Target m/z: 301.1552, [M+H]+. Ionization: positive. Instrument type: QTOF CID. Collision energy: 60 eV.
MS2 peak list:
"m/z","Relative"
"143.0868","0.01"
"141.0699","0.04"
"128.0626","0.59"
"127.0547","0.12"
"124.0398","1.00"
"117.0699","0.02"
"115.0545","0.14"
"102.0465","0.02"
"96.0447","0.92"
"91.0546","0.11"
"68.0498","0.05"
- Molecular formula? C17H20N2O3
- Give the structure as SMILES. CCc1nc(C(=O)NCC2CCOC2c2ccccc2)co1
